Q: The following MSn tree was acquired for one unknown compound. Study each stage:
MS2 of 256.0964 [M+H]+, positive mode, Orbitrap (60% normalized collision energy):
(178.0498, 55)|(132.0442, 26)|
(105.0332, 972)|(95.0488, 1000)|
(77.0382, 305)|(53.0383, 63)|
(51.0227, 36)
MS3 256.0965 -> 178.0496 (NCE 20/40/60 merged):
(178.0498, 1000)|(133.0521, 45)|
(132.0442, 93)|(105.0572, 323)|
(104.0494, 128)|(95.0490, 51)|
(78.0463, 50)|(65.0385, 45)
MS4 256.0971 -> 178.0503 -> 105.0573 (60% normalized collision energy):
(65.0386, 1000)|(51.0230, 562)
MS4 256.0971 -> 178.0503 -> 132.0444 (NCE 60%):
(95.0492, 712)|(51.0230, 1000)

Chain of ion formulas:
C15H14NO3+ -(C6H6)-> C9H8NO3+ -(C2HO3)-> C7H7N+
C15H14NO3+ -(C6H6)-> C9H8NO3+ -(CH2O2)-> C8H6NO+
1. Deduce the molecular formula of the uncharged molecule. C15H13NO3
2. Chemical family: Organooxygen compounds / Carbonyl compounds
3. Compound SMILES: O=C(c1ccccc1)c1ccc2n1CCC2C(=O)O
4. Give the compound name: Ketorolac
